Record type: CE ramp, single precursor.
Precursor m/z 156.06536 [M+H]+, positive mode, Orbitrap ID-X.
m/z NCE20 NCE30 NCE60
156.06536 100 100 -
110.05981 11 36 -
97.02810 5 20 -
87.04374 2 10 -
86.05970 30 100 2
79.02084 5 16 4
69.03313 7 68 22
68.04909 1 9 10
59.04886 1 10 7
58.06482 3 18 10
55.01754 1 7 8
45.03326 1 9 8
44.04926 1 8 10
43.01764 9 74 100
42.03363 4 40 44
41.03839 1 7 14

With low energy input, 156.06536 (C7H10NO3+) is the prominent product ion; with high energy input, 43.01764 (C2H3O+) is.
1. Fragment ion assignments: 110.05981 C6H8NO+, 68.04909 C4H6N+, 43.01764 C2H3O+
2. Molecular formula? C7H9NO3
3. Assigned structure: Cc1noc(C)c1CC(=O)O
